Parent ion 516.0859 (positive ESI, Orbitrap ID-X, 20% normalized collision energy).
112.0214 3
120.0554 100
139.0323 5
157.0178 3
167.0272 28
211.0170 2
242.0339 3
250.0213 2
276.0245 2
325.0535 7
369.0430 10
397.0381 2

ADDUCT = [M]+
FORMULA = C19H18N9O5S2+
FRAGMENTS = 369.0430 C12H13N6O4S2+; 325.0535 C11H13N6O2S2+; 167.0272 C7H7N2OS+; 120.0554 C6H6N3+; 112.0214 C5H6NS+
CLASS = Lactams / Beta lactams
NAME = Cefozopran
SMILES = CON=C(C(=O)NC1C(=O)N2C(C(=O)O)=C(C[n+]3ccn4ncccc43)CSC12)c1nsc(N)n1
